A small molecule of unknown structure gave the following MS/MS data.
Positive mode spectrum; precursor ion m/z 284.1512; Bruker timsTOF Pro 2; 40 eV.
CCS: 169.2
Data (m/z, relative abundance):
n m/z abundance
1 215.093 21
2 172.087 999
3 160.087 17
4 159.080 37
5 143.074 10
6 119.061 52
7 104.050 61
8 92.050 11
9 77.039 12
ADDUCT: [M+H]+
FORMULA: C15H17N5O
NAME: 2-cyano-2,2-dimethyl-N-[2-(3-phenyl-1H-1,2,4-triazol-5-yl)ethyl]acetamide
SMILES: CC(C)(C#N)C(=O)NCCc1nc(-c2ccccc2)n[nH]1
